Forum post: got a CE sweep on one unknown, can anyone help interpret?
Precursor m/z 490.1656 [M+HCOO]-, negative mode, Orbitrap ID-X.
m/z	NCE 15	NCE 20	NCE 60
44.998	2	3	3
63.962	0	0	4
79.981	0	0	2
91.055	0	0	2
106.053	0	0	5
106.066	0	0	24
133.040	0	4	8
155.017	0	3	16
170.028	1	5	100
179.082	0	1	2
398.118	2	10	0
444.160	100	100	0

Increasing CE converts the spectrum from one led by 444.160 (C22H26N3O5S-) to one led by 170.028 (C7H8NO2S-).
fragments: 444.160 C22H26N3O5S-; 170.028 C7H8NO2S-; 155.017 C7H7O2S-; 106.066 C7H8N-
formula: C22H27N3O5S
smiles: C(=O)(Nc1ccc(NC(=O)OCC)cc1)C1CCN(S(=O)(=O)c2ccc(C)cc2)CC1
